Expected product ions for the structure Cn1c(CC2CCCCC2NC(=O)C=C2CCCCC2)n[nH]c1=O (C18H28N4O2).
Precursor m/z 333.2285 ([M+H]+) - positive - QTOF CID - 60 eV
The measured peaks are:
STRONG [30-100%]: 95.086 [C7H11+] 123.081 [C8H11O+] 194.129 [C10H16N3O+] 79.054 [C6H7+]
MEDIUM [5-30%]: 81.033 [C5H5O+] 81.070 [C6H9+] 93.070 [C7H9+] 112.051 [C4H6N3O+] 113.058 77.039 [C6H5+] 114.067 [C4H8N3O+] 105.070 [C8H9+]
Collision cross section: 190.8
